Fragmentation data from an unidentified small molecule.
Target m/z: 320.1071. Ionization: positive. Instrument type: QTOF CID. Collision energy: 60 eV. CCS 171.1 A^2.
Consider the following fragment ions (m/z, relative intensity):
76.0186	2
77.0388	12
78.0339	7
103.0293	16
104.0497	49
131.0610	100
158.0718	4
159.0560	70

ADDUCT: [M+H]+
NEUTRAL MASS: 319.0991
PRECURSOR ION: C15H18N3O3S+
FRAGMENTS: 159.0560 C9H7N2O+, 131.0610 C8H7N2+, 78.0339 C5H4N+
FORMULA: C15H17N3O3S
RDBE: 9
GROUPS: carboxylic acid, amide, thioether, pyridine, imidazole
NAME: 2-(4-{5-methylimidazo[1,2-a]pyridine-2-carbonyl}thiomorpholin-3-yl)acetic acid
SMILES: Cc1cccc2nc(C(=O)N3CCSCC3CC(=O)O)cn12
